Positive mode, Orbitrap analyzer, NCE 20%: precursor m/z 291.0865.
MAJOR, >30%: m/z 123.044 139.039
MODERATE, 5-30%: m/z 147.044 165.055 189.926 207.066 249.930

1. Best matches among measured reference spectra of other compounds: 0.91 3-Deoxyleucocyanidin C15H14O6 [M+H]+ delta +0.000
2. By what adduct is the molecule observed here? [M+H]+
3. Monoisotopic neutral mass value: 290.0790
4. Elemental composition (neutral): C15H14O6
5. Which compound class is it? Phenylpropanoids and polyketides > Flavonoids > Flavans
6. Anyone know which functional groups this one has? phenol, alcohol, benzene ring
7. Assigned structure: Oc1cc(O)c2c(c1)OC(c1ccc(O)c(O)c1)C(O)C2
8. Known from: Camellia sinensis, Vitis vinifera, Malus pumila, Malus domestica and 506 more
